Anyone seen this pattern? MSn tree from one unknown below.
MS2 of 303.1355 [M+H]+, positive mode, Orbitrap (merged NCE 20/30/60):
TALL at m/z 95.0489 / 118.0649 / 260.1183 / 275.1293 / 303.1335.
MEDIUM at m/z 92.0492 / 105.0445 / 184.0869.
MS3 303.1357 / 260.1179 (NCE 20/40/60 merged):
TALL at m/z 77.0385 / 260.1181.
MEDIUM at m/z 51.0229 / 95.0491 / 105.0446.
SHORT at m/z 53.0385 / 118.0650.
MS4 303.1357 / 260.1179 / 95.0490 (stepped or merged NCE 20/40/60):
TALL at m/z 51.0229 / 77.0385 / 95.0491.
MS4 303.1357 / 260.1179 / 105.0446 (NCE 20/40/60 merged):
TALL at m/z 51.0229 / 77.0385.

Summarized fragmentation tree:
C17H15N6+, minus HN3 gives C17H14N3+
Question: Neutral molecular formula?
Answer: C17H14N6
Question: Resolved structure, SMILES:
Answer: Cc1c(-c2nnnn2-c2ccccc2)cnn1-c1ccccc1
